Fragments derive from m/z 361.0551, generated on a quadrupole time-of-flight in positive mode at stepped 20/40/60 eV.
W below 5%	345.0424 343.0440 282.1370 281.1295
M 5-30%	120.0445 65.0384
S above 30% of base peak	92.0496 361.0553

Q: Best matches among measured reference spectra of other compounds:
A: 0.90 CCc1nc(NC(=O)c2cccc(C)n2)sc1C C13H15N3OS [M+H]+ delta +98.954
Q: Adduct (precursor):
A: [M+H]+
Q: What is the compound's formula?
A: C17H17BrN2O2
Q: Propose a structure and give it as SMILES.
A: Cc1cccc(C(=O)N2CC(C)(C)Oc3cc(Br)ccc32)n1
Q: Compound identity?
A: 7-bromo-2,2-dimethyl-4-(6-methylpyridine-2-carbonyl)-3,4-dihydro-2H-1,4-benzoxazine
